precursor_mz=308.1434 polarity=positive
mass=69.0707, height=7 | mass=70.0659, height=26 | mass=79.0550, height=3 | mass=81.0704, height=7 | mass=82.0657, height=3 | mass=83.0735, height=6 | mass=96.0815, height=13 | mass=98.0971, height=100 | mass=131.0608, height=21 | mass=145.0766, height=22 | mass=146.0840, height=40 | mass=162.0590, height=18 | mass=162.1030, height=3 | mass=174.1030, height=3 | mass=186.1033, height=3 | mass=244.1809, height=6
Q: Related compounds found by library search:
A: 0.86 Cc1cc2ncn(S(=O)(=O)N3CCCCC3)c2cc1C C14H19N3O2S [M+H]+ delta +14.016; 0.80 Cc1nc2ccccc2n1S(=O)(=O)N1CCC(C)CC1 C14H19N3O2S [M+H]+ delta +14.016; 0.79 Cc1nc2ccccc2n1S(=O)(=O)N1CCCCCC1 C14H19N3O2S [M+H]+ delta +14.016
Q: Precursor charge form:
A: [M+H]+
Q: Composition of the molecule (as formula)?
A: C15H21N3O2S
Q: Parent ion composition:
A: C15H22N3O2S+
Q: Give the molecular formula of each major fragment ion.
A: 162.0590 C6H12NO2S+, 146.0840 C9H10N2+, 145.0766 C9H9N2+, 131.0608 C8H7N2+, 98.0971 C6H12N+, 96.0815 C6H10N+, 81.0704 C6H9+, 70.0659 C4H8N+
Q: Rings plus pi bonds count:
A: 7
Q: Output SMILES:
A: c12cc(C)c(C)cc1ncn2S(=O)(=O)N1CCCCCC1
Q: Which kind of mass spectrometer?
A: Bruker timsTOF Pro 2
Q: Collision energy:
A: 40 eV
Q: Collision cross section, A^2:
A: 171.0
